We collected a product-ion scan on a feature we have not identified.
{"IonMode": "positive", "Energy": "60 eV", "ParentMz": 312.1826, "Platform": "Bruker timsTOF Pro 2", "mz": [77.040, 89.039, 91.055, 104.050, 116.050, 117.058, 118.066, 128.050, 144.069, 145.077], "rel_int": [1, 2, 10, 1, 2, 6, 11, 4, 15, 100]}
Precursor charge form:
[M+H]+
Which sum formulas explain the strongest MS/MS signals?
145.077 C9H9N2+; 144.069 C9H8N2+; 91.055 C7H7+
Any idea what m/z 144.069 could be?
C9H8N2+
Which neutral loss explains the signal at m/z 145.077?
C8H13N3O
Which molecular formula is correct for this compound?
C17H21N5O
Candidate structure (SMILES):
COC1CC(c2ncc[nH]2)N(Cc2ccc3c(c2)ncn3C)C1
